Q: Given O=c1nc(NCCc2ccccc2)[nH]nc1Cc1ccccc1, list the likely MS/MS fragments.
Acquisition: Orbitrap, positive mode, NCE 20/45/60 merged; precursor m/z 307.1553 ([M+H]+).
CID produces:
> 30 %: m/z 105.069 [C8H9+]; 307.155 [C18H19N4O+]
5–30 %: m/z 79.054 [C6H7+]; 103.054 [C8H7+]
≤ 5 %: m/z 91.054 [C7H7+]; 95.049; 203.093 [C10H11N4O+]
